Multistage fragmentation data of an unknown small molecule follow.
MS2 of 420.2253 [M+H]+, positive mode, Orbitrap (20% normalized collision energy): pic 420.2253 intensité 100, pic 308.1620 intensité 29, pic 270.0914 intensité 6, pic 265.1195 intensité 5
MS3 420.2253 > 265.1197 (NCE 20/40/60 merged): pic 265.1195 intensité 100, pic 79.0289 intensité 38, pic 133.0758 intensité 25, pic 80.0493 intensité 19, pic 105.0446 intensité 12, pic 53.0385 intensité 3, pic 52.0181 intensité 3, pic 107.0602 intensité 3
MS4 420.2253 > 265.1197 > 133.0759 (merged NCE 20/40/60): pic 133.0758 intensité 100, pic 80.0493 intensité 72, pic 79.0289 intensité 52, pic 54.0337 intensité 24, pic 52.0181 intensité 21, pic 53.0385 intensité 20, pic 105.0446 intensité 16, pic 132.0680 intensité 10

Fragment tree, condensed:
C21H26N9O+ -(C7H13N3O)-> C14H13N6+
1. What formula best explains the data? C21H25N9O
2. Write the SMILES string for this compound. CC(C)c1noc(CN2CCCN(c3ccc4nnc(-c5cccnc5)n4n3)CC2)n1
